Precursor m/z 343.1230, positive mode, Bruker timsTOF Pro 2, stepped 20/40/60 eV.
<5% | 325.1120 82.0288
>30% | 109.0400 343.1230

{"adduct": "[M+H]+", "formula": "C17H18N4O2S", "fragments": "325.1120 C17H17N4OS+; 109.0400 C5H5N2O+", "smiles": "CCOc1ccc(-c2nc(NC(=O)c3cnn(C)c3)sc2C)cc1"}
